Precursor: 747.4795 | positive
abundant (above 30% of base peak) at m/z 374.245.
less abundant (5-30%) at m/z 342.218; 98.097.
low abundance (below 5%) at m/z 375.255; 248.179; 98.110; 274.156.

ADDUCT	[2M+H]+
FORMULA	C21H31N3O3
FRAGMENTS	374.245 C21H32N3O3+, 342.218 C20H28N3O2+, 98.097 C6H12N+
GROUPS	amide, methoxy, tertiary amine, benzene ring, piperidine
SMILES	COC1(CC(=O)Nc2ccc(C)c(NC(=O)CN3CCCCC3)c2)CCC1
INSTRUMENT	Bruker timsTOF Pro 2
COLLISION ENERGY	20/40/60 eV combined
CCS	275.8
